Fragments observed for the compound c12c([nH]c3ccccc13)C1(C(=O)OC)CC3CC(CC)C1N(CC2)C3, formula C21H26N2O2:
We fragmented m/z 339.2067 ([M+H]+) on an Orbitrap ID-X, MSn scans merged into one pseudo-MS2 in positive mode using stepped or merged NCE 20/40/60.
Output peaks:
+++, 30-100%:
339.2067 [C21H27N2O2+]
++, 5-30%:
144.0810 [C10H10N+]
+, 0-5%:
209.1078 [C14H13N2+] / 170.0969 [C12H12N+] / 130.0653 [C9H8N+] / 122.0966 [C8H12N+] / 119.0857 [C9H11+] / 93.0700 [C7H9+] / 91.0543 [C7H7+] / 44.0496 [C2H6N+]
